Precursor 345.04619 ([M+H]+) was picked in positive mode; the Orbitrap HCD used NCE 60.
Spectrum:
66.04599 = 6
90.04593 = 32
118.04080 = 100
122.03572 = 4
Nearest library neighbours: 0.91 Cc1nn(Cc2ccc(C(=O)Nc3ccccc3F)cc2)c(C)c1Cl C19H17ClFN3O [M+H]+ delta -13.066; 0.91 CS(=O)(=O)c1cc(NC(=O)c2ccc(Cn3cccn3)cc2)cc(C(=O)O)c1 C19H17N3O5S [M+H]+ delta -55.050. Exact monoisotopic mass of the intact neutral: 344.0386. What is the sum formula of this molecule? C17H13ClN2O2S. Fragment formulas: 90.04593 C7H6+, 66.04599 C5H6+. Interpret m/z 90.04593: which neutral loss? C10H8ClN2O2S. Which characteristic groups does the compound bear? amide; benzene ring; thiazole; aryl chloride. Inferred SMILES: O=C(Nc1nccs1)c1ccc(COc2ccc(Cl)cc2)cc1.
